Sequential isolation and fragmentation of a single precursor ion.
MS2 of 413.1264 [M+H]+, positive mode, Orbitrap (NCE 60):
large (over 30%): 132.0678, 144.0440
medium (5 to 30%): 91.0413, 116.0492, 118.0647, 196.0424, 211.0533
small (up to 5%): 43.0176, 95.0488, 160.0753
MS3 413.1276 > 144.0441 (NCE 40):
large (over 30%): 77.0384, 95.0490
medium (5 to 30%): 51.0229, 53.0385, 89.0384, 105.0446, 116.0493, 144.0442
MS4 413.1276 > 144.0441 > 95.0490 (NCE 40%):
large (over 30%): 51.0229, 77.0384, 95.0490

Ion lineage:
C20H21N4O4S+ -(C11H15N3O3S)-> C9H6NO+
formula: C20H20N4O4S
smiles: CC(=NNC(=O)c1c(-c2ccccc2)noc1C)c1ccc(NS(C)(=O)=O)cc1
